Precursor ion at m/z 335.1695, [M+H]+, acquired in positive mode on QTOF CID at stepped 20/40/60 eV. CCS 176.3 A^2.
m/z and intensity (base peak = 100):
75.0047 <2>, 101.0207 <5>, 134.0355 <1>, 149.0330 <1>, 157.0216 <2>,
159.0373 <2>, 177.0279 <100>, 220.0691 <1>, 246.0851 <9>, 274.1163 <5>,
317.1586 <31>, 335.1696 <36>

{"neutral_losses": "H2O (water) to 317.1586", "formula": "C14H21F3N4O2", "groups": "amide; alcohol; tertiary amine; piperazine; pyrazole; trifluoromethyl", "smiles": "Cn1cc(C(=O)N2CCN(CC(C)(C)O)CC2)c(C(F)(F)F)n1"}
